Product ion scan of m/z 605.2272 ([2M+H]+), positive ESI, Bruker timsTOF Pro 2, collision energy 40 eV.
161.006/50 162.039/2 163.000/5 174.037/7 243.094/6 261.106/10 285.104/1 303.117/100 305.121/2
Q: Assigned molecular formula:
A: C16H18N2O2S
Q: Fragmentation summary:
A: 261.106 C14H17N2OS+, 174.037 C10H8NS+, 161.006 C9H5OS+
Q: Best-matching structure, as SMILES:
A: CC(=O)N1CCC(CNC(=O)c2csc3ccccc23)C1
Q: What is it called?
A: N-[(1-acetylpyrrolidin-3-yl)methyl]-1-benzothiophene-3-carboxamide
